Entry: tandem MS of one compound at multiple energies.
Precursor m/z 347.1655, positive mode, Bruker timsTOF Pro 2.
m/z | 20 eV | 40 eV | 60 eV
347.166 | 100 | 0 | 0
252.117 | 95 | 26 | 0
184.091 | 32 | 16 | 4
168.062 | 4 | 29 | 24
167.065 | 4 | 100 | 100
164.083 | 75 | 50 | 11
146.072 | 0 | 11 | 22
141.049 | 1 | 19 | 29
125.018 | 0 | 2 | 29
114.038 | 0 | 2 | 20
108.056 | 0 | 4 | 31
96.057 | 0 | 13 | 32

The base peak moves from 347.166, C16H23N6OS+, at the lowest energy to 167.065, C8H11N2S+, at the highest.
Adduct	[M+H]+
Formula	C16H22N6OS
Smiles	C(=O)(CCCNc1ncccn1)N1CCN(c2nc(C)cs2)CC1
